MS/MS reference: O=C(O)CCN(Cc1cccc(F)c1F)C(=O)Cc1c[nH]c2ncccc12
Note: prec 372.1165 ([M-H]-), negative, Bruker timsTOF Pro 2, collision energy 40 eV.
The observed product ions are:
Dominant (above 30% of base peak) at m/z 214.068 200.050 113.021 [C6H3F2-].
Intermediate (5-30%) at m/z 157.042 156.058 150.036 [C8H5FNO-] 129.045 [C8H5N2-] 93.015 [C6H2F-].
Minor (below 5%) at m/z 152.051 [C8H7FNO-] 131.062 [C8H7N2-].
CCS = 189.3
